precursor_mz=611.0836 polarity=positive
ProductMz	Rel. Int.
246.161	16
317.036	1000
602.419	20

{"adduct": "[2M+Na]+", "formula": "C16H10N2O2S", "instrument": "Bruker timsTOF Pro 2", "collision_energy": "20 eV", "ccs": "245.7"}
